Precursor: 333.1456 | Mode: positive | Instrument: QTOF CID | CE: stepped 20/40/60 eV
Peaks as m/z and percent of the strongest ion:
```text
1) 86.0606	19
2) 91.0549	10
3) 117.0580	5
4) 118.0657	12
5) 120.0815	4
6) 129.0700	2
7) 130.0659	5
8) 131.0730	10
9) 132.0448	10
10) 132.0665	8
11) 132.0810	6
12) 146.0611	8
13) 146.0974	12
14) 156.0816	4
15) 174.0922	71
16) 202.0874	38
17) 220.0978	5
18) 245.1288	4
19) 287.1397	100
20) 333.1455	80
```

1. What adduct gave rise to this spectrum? [M+H]+
2. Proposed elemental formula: C17H20N2O5
3. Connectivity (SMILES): Cc1ccc(N2CCC(C(=O)N3CCOC(C(=O)O)C3)C2=O)cc1
